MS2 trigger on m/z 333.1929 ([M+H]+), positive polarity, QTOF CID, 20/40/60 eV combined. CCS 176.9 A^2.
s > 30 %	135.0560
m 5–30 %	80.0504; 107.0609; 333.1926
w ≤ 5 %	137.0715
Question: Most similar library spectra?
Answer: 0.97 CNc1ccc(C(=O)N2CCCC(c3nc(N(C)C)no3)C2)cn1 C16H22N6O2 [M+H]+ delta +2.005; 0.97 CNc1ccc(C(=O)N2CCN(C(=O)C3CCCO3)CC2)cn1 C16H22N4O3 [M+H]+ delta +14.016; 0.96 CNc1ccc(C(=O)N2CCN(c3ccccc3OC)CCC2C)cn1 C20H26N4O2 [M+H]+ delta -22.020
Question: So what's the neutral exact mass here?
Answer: 332.1848
Question: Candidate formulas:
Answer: C12H27F3N4OS (-0.4 ppm), C17H24N4O3 (+2.4 ppm), C15H29N2O4P (-2.6 ppm); 25 CHNOPSFCl formulas within 10 ppm
Question: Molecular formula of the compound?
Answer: C17H24N4O3
Question: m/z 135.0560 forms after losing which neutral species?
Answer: C10H18N2O2
Question: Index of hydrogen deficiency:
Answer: 8
Question: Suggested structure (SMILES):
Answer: CNc1ccc(C(=O)N2CCC(C3CCC(C(N)=O)O3)CC2)cn1
